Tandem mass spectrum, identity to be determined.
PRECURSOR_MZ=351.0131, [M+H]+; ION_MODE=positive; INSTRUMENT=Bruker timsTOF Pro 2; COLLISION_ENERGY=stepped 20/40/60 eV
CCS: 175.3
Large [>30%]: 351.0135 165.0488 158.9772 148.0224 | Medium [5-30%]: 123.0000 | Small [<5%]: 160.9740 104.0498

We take [M+H]+, so the intact neutral weighs 351.0131 - 1.0073 = 350.0058 Da.
139 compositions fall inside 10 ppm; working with C16H12Cl2N2OS (+3.1 ppm; RDBE 11).
Product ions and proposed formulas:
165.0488 C8H9N2S+, loss of C8H4Cl2O
148.0224 C8H6NS+, loss of C8H7Cl2NO
123.0000 C7H4Cl+, loss of C9H9ClN2OS
Output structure O=C(Cc1c(Cl)cccc1Cl)NCc1nc2ccccc2s1, formula C16H12Cl2N2OS.
